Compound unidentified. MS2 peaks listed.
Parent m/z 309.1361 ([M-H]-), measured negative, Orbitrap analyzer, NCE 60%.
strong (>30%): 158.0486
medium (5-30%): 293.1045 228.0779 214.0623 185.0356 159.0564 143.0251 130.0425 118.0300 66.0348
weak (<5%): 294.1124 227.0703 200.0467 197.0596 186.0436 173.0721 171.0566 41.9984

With [M-H]- as the ion type, we get M = 309.1361 + 1.0073 = 310.1434.
Accurate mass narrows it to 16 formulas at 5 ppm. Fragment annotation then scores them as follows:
C9H20ClFN8O +0.4 ppm, 89%
C8H20FN8O2P +0.9 ppm, 93%
C17H18N4O2 +1.3 ppm, 100%
C14H19FN4O3 -2.4 ppm, 71%
C15H23N2O3P -4.0 ppm, 71%
Top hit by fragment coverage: C17H18N4O2 [+1.3 ppm, RDBE 11]
Annotated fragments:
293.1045 C16H13N4O2-, loss of CH4
228.0779 C12H10N3O2-, loss of C5H7N
214.0623 C11H8N3O2-, loss of C6H9N
185.0356 C10H5N2O2-, loss of C7H12N2
158.0486 C9H6N2O-, loss of C8H11N2O
118.0300 C7H4NO-, loss of C10H13N3O
66.0348 C4H4N-, loss of C13H13N3O2
Which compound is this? 3-(4-methoxyphenyl)-N-[2-(1H-pyrrol-1-yl)ethyl]-1H-pyrazole-4-carboxamide, C17H18N4O2, SMILES COc1ccc(-c2[nH]ncc2C(=O)NCCn2cccc2)cc1.
